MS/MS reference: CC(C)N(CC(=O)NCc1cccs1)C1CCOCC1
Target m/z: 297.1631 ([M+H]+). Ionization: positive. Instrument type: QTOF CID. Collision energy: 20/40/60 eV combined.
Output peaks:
strong (>30%): 97.0109 297.1639
medium (5-30%): 112.1124 156.1389 213.1064 225.1064 255.1172
weak (<5%): 70.0652 72.0809 114.0916
